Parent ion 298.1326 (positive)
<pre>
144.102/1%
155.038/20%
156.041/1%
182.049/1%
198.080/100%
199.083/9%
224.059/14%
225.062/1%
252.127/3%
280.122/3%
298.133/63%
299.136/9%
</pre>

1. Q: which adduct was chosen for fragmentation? [M+H]+
2. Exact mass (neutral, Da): 297.1244
3. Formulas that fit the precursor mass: C11H23NO6S (+2.4 ppm), C14H20ClN3O2 (+3.1 ppm), C13H20N3O3P (+3.7 ppm), C9H17F6N3O (-7.6 ppm); 28 CHNOPSFCl formulas within 10 ppm
4. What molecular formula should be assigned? C14H20ClN3O2
5. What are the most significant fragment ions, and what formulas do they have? 280.122 C14H19ClN3O+; 224.059 C10H11ClN3O+; 198.080 C9H13ClN3+; 155.038 C7H8ClN2+
6. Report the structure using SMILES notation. CC(C)C(O)C(=O)N1CCN(c2ncccc2Cl)CC1
7. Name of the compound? (2S)-1-[4-(3-chloropyridin-2-yl)piperazin-1-yl]-2-hydroxy-3-methylbutan-1-one
8. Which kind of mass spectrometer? Bruker timsTOF Pro 2
9. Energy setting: 20 eV
10. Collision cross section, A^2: 164.0
